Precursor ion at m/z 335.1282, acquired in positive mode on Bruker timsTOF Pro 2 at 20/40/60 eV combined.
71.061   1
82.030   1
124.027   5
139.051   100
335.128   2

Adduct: [M+H]+
Neutral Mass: 334.1197
Formula: C16H19ClN4O2
Name: 1-(3-chlorophenyl)-4-(3-methoxy-1-methyl-1H-pyrazole-4-carbonyl)piperazine
Smiles: COc1nn(C)cc1C(=O)N1CCN(c2cccc(Cl)c2)CC1
